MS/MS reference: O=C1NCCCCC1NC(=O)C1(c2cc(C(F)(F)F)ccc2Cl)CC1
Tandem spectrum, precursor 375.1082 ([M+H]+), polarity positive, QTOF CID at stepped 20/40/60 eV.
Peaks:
84.081:49 C5H10N+
115.055:26 C9H7+
164.044:42
183.042:52 C10H6F3+
184.050:53
199.013:31
219.019:100
247.014:16 C11H7ClF3O+
357.098:24 C17H17ClF3N2O+
375.109:91 C17H19ClF3N2O2+
